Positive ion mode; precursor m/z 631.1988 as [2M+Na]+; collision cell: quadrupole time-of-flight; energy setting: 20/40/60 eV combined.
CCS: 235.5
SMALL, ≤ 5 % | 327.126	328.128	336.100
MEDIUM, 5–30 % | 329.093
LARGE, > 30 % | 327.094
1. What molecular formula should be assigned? C16H17FN2OS
